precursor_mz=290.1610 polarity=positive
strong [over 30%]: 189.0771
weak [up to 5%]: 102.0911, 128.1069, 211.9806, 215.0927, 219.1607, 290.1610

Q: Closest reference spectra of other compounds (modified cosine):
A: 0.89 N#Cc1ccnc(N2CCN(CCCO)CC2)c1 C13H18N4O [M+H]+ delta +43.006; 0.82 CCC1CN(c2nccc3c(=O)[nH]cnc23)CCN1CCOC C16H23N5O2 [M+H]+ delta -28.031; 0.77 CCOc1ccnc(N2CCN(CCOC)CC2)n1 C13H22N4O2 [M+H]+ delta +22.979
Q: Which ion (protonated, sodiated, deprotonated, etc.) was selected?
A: [M+H]+
Q: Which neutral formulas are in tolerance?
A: C14H19N5O2 (-0.5 ppm), C14H27NOS2 (+1.1 ppm), C11H23ClF3N3 (+1.6 ppm), C9H20ClN9 (+2.4 ppm), C13H23NO6 (+4.1 ppm); 8 CHNOPSFCl formulas within 5 ppm
Q: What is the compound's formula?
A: C14H19N5O2
Q: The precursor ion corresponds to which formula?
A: C14H20N5O2+
Q: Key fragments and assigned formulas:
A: 189.0771 C9H9N4O+; 102.0911 C5H12NO+
Q: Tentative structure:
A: COCCN1CCN(c2nccc3c(=O)[nH]cnc23)CC1
Q: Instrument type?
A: Orbitrap ID-X
Q: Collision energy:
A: NCE 30%
